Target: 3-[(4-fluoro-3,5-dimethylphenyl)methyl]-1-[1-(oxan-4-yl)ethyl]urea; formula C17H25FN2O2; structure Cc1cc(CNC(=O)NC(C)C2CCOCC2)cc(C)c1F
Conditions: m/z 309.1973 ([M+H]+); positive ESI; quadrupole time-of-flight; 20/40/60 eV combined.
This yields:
+++ (>30%):
113.096 [C7H13O+] / 137.077 [C9H10F+]
++ (5-30%):
95.086 [C7H11+] / 115.054 [C9H7+] / 130.123 [C7H16NO+] / 154.103 [C9H13FN+] / 309.198 [C17H26FN2O2+]
+ (<5%):
67.054 [C5H7+] / 69.070 [C5H9+] / 91.054 [C7H7+] / 109.045 [C7H6F+] / 122.053 [C8H7F+]
CCS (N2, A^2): 171.3
